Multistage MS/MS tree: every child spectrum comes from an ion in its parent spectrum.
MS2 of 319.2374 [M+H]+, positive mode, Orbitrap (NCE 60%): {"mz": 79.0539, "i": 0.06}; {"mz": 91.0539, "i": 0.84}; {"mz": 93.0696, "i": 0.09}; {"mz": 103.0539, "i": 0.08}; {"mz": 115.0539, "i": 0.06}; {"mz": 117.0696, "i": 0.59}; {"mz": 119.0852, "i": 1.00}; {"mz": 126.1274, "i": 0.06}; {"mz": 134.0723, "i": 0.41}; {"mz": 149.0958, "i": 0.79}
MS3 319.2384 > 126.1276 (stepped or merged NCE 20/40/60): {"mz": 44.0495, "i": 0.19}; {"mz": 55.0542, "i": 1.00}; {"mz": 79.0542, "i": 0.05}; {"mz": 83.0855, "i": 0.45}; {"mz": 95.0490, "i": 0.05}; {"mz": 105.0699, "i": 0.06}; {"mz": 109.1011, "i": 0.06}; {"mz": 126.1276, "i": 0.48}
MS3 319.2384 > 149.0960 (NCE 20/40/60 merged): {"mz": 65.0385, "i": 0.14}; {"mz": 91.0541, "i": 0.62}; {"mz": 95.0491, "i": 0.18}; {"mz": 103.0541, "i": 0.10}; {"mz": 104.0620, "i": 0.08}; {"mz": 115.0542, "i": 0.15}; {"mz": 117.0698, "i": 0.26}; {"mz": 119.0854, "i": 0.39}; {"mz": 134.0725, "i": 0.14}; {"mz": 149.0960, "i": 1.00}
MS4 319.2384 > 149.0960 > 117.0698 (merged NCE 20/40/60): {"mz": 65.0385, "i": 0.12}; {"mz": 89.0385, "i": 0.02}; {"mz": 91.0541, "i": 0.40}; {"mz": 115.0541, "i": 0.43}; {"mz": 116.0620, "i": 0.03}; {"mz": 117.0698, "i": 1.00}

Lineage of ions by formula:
C19H31N2O2+ -(C11H15NO2)-> C8H16N+
C19H31N2O2+ -(C9H18N2O)-> C10H13O+ -(CH4O)-> C9H9+
Formula	C19H30N2O2
Smiles	COc1ccc(C)cc1C(C)NC(=O)C(N)CC1CCCCC1
